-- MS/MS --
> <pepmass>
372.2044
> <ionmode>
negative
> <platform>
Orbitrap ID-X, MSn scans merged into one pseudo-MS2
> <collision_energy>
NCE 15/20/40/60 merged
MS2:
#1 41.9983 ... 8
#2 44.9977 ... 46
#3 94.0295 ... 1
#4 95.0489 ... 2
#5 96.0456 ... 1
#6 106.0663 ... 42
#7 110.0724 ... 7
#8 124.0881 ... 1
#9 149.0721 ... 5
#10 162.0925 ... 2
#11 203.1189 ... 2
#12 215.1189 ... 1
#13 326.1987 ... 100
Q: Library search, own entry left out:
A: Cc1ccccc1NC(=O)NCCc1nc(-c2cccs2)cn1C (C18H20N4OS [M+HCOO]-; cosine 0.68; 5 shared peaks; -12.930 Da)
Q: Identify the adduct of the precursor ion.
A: [M+HCOO]-
Q: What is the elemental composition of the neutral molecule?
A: C18H25N5O
Q: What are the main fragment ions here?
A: 326.1987 C18H24N5O-; 106.0663 C7H8N-; 41.9983 CNO-
Q: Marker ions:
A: 41.9983 = cyanate
Q: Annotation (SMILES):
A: CCc1cncc(C(=O)NC2CCCN(c3cc(C)nn3C)C2)c1
